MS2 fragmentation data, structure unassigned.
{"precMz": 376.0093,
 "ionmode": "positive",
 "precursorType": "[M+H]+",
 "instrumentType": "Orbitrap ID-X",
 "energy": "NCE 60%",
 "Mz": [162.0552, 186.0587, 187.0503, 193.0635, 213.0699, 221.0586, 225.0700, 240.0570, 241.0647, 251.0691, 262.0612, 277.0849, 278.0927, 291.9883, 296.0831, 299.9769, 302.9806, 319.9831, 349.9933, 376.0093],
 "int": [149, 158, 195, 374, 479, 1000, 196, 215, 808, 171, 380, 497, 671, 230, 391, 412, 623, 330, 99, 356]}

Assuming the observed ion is [M+H]+, M is 376.0093 - 1.0073 = 375.0020 Da.
Elemental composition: C16H11BrFN3O2, +0.4 ppm, RDBE 12.
Going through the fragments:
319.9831 C13H8BrFN3O+, loss of C3H4O
299.9769 C13H7BrN3O+, loss of C3H5FO
296.0831 C16H11FN3O2+, loss of hydrogen bromide (BrH)
278.0927 C16H12N3O2+, loss of BrF
277.0849 C16H11N3O2+, loss of BrFH
262.0612 C15H8N3O2+, loss of CH4BrF
251.0691 C14H9N3O2+, loss of C2H3BrF
240.0570 C13H7FN3O+, loss of C3H5BrO
187.0503 C10H7N2O2+, loss of C6H5BrFN
ID: c1(F)c(Br)cccc1Nc1ncnc2cc3c(cc12)OCCO3  FORMULA: C16H11BrFN3O2
